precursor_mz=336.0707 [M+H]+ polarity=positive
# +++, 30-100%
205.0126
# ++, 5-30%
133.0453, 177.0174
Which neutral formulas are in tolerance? C16H14FNO4S (+2.0 ppm), C14H17ClF2NO2P (-5.7 ppm), C9H15F2NO10 (-8.9 ppm); 88 CHNOPSFCl formulas within 10 ppm. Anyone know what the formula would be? C16H14FNO4S. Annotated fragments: 205.0126 C11H6FOS+, 177.0174 C10H6FS+. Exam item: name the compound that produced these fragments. 4-[5-(4-fluorophenyl)thiophene-2-carbonyl]morpholine-3-carboxylic acid. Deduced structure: O=C(O)C1COCCN1C(=O)c1ccc(-c2ccc(F)cc2)s1. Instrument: Bruker timsTOF Pro 2. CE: 40 eV. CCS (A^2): 175.9.
